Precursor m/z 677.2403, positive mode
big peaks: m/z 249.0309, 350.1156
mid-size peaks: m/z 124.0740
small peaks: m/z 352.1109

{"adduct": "[2M+Na]+", "formula": "C14H21N3O4S", "fragments": "124.0740 C5H11NNaO+", "smiles": "CNS(=O)(=O)c1ccc(CNC(=O)N(CCO)C2CC2)cc1", "instrument": "Bruker timsTOF Pro 2", "collision_energy": "60 eV", "ccs": "238.0"}
